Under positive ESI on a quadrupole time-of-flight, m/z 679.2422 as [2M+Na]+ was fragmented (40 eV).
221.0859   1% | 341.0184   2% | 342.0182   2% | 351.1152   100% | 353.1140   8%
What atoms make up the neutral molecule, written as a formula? C15H21FN2O3S
